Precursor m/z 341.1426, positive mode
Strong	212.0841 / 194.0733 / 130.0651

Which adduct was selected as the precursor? [M+H]+. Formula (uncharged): C20H21ClN2O. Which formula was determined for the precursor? C20H22ClN2O+. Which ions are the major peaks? 212.0841 C11H15ClNO+, 194.0733 C11H13ClN+, 130.0651 C9H8N+. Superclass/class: Piperidines / Phenylpiperidines. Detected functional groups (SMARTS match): alcohol; tertiary amine; benzene ring; indole; piperidine; aryl chloride. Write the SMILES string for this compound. OC1(c2ccc(Cl)cc2)CCN(Cc2c[nH]c3ccccc23)CC1. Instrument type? Orbitrap ID-X. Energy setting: NCE 15.
